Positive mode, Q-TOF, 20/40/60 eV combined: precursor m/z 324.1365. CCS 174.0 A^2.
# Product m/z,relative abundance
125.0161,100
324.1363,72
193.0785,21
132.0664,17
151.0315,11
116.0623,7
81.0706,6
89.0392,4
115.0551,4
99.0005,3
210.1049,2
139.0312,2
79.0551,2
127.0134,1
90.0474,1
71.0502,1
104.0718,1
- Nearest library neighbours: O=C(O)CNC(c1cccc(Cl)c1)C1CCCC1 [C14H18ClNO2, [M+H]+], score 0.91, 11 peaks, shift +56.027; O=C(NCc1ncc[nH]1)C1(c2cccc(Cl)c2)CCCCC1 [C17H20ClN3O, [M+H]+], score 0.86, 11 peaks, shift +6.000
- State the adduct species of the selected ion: [M+H]+
- what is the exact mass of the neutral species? 323.1288
- Candidate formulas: C17H22ClNO3 (+1.2 ppm), C15H21N3O3S (-3.5 ppm), C18H17N3O3 (+6.9 ppm), C20H18FNO2 (-9.1 ppm); 43 CHNOPSFCl formulas within 10 ppm
- Formula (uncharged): C17H22ClNO3
- What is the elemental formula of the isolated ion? C17H23ClNO3+
- Tentative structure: O=C(NC1CCCC(c2cccc(Cl)c2)C1)C1(O)CCOC1
